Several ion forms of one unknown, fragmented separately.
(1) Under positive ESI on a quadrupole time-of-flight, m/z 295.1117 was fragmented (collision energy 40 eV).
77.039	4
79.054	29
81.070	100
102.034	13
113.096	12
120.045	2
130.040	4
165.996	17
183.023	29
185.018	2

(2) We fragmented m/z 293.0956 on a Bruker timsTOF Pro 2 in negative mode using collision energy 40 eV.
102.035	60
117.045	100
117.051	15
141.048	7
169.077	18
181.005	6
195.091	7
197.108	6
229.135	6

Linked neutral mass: 294.1044 from 295.1117 as [M+H]+, 294.1029 from 293.0956 as [M-H]-
Question: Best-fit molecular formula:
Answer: C14H18N2O3S
Question: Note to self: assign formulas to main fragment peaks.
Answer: from the [M+H]+ precursor, 183.023 C7H7N2O2S+; 165.996 C7H4NO2S+; 102.034 C7H4N+; 81.070 C6H9+; 79.054 C6H7+
Question: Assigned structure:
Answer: COC1CCCCC1NS(=O)(=O)c1ccccc1C#N
